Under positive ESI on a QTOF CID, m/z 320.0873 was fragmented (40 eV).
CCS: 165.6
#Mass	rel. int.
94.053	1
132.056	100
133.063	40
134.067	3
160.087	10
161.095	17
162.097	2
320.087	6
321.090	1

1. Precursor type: [M+H]+
2. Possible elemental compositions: C15H14FN3O2S (+3.0 ppm), C9H16F3N3O4S (-4.2 ppm), C8H19Cl2N5O4 (-4.3 ppm), C9H17Cl2F2N5O (+6.9 ppm), C7H13ClF3N7O2 (+9.1 ppm); 68 CHNOPSFCl formulas within 10 ppm
3. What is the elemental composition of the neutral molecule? C15H14FN3O2S
4. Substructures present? sulfonamide; benzene ring; pyridine; pyrrolidine; aryl fluoride
5. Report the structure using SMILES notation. O=S(=O)(c1ccccc1F)N1c2ccncc2N2CCC1C2
